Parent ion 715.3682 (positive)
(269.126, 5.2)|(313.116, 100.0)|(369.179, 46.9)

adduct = [2M+Na]+
formula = C19H26N2O4
smiles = CC(C)(C)OC(=O)Nc1cccc2c1CCCN2C(=O)C1CCCO1
name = tert-butyl N-[1-(oxolane-2-carbonyl)-1,2,3,4-tetrahydroquinolin-5-yl]carbamate
instrument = Bruker timsTOF Pro 2
collision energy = 40 eV
ccs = 272.5
